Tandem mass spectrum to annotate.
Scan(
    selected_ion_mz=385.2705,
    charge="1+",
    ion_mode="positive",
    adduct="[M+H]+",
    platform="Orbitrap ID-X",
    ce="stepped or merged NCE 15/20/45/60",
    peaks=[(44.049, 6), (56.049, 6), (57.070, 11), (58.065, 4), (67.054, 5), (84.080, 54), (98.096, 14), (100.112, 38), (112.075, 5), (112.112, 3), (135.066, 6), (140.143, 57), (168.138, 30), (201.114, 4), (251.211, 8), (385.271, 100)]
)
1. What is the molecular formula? C21H32N6O
2. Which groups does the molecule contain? amide, tertiary amine, piperidine
3. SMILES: CC(C)CN1CCCC(C(=O)NCC(Nc2ncnn3cccc23)C2CC2)C1
